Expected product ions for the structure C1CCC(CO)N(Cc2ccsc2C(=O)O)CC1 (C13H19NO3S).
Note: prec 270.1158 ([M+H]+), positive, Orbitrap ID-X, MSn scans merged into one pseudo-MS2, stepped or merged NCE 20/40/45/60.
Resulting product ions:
270.1159 57 C13H20NO3S+
141.0003 100 C6H5O2S+
138.9846 6 C6H3O2S+
130.1225 12 C7H16NO+
112.1119 9 C7H14N+
97.0105 8 C5H5S+
85.0105 45 C4H5S+
44.9793 19
